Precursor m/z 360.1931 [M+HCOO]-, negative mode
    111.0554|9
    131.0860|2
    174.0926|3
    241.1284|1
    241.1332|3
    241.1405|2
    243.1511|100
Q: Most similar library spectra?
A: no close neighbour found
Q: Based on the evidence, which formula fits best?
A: C18H25N3O2
Q: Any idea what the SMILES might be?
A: CCNC(=O)N1CCC(NC(=O)c2ccc(C)c3c2CCC3)C1
Q: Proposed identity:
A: N-ethyl-3-(7-methyl-2,3-dihydro-1H-indene-4-amido)pyrrolidine-1-carboxamide
Q: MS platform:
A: Bruker timsTOF Pro 2
Q: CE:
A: 40 eV
Q: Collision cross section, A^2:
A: 192.8
